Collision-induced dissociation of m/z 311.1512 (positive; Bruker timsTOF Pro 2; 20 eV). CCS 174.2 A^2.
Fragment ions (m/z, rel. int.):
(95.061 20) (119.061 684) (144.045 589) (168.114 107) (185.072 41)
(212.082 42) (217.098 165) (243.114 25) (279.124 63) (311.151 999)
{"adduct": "[M+H]+", "formula": "C17H18N4O2", "name": "7-[(2S,4R)-2-(1H-imidazol-2-yl)-4-methoxypyrrolidine-1-carbonyl]-1H-indole", "smiles": "COC1CC(c2ncc[nH]2)N(C(=O)c2cccc3cc[nH]c23)C1"}
